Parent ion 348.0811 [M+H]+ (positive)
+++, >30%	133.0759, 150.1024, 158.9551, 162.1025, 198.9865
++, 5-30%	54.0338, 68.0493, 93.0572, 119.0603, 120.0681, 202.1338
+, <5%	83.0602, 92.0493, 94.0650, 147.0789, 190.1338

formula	C15H18BrN5
smiles	Cc1cc(N2CC(Cn3cc(Br)cn3)C2)nc(C2CC2)n1
name	4-{3-[(4-bromo-1H-pyrazol-1-yl)methyl]azetidin-1-yl}-2-cyclopropyl-6-methylpyrimidine
instrument	Orbitrap ID-X
collision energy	NCE 60%
